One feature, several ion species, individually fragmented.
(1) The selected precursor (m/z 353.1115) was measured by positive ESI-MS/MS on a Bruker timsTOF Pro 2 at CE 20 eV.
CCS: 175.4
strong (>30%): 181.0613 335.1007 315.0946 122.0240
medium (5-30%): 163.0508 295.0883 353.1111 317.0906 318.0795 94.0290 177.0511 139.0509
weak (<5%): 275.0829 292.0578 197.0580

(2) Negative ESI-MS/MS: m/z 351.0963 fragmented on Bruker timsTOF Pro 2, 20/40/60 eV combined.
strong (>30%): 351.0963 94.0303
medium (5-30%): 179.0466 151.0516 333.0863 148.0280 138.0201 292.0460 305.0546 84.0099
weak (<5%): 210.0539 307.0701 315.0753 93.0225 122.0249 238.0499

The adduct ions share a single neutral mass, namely 352.1042 from 353.1115 as [M+H]+, 352.1036 from 351.0963 as [M-H]-.
Question: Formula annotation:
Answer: C17H15F3N2O3
Question: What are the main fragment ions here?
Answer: from the [M-H]- precursor, 333.0863 C17H12F3N2O2-, 179.0466 C8H7N2O3-, 151.0516 C7H7N2O2-, 148.0280 C7H4N2O2-, 94.0303 C5H4NO-
Question: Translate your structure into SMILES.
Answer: O=C(c1cccc(=O)[nH]1)N1CC(O)CC1c1cccc(C(F)(F)F)c1
